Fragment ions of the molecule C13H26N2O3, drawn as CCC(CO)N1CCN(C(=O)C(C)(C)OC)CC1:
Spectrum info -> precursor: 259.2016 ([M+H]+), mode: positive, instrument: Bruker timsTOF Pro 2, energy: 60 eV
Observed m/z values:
73.0649 (100%)[C4H9O+]  83.0601 (6%)[C4H7N2+]  84.0679 (7%)[C4H8N2+]  85.0757 (4%)[C4H9N2+]  87.0918 (4%)[C4H11N2+]  111.0913 (3%)[C6H11N2+]
CCS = 163.5
